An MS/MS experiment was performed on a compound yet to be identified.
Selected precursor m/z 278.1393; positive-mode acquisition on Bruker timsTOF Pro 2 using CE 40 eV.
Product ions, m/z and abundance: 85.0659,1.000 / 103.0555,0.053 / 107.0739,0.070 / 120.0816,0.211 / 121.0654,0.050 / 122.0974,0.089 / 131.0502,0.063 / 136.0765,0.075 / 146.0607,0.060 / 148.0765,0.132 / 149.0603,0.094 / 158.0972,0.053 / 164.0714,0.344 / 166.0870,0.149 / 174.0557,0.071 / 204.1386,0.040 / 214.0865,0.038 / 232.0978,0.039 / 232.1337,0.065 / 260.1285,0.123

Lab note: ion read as [M+H]+, so M = 278.1393 - 1.0073 = 277.1320 Da.
Only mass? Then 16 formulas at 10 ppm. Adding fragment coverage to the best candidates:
C8H19N7O2S -0.3 ppm, 74%
C15H19NO4 +2.2 ppm, 97%
C9H20N5O3P +5.9 ppm, 75%
C8H16FN7O3 +7.8 ppm, 99%
Candidate C15H19NO4 preferred (+2.2 ppm, RDBE 7); candidates such as C8H16FN7O3 achieve the same coverage only with more heteroatom kinds.
Major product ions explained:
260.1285 C15H18NO3+, loss of water (H2O)
166.0870 C9H12NO2+, loss of C6H8O2
164.0714 C9H10NO2+, loss of C6H10O2
149.0603 C9H9O2+, loss of C6H11NO2
148.0765 C9H10NO+, loss of C6H10O3
136.0765 C8H10NO+, loss of C7H10O3
122.0974 C8H12N+, loss of C7H8O4
120.0816 C8H10N+, loss of C7H10O4
85.0659 C5H9O+, loss of C10H11NO3
Proposed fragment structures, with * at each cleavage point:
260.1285 *C(=O)c1cc(NC(=O)C2CCCCO2)c(C)cc1C
166.0870 *Nc1cc(C(=O)O)c(C)cc1C
164.0714 *Nc1cc(C(=O)O)c(C)cc1C
149.0603 *c1cc(C(=O)O)c(C)cc1C
Identified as Cc1cc(C)c(NC(=O)C2CCCCO2)cc1C(=O)O (molecular formula C15H19NO4).
